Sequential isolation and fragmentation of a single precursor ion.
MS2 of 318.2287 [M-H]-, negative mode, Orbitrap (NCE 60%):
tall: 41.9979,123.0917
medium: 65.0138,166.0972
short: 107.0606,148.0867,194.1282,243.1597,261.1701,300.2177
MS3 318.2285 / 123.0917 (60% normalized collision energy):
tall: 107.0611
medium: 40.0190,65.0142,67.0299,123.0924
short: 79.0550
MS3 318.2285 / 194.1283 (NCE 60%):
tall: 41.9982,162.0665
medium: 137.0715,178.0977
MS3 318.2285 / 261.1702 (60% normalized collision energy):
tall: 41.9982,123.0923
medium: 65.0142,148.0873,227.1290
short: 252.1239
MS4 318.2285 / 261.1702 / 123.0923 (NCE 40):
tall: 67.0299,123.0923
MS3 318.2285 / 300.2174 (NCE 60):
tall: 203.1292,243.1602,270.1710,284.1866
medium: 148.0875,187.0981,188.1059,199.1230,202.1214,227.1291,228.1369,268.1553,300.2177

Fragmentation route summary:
C17H28N5O-, minus C3H7N gives C14H21N4O-, minus C7H10N2O gives C7H11N2-
C17H28N5O-, minus H2O gives C17H26N5-
{"formula": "C17H29N5O", "smiles": "CC1(C)CC(=NNC(=O)c2cc(C(C)(C)C)[nH]n2)CC(C)(C)N1"}
